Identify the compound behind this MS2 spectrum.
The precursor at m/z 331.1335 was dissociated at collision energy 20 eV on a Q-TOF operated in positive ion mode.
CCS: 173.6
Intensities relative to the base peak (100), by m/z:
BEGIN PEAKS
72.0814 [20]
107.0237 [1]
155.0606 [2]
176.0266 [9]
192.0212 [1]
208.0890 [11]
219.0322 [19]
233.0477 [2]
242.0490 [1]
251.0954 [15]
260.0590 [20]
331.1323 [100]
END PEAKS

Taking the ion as [M+H]+, the neutral mass is 331.1335 - 1.0073 = 330.1262 Da.
Accurate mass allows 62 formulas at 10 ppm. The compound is C17H19ClN4O (+4.5 ppm, 10 rings plus double bonds).
Annotated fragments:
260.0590 C13H11ClN3O+, loss of pyrrolidine (C4H9N)
208.0890 C12H15ClN+, loss of C5H5N3O
176.0266 C10H7ClN+, loss of C7H13N3O
72.0814 C4H10N+, loss of C13H10ClN3O
Substructure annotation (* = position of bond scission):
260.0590 *C(CNc1oc(C)nc1C#N)c1ccccc1Cl
208.0890 *CC(c1ccccc1Cl)N1CCCC1
72.0814 *N1CCCC1
The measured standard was 5-{[2-(2-chlorophenyl)-2-(pyrrolidin-1-yl)ethyl]amino}-2-methyl-1,3-oxazole-4-carbonitrile (C17H19ClN4O), SMILES Cc1nc(C#N)c(NCC(c2ccccc2Cl)N2CCCC2)o1.
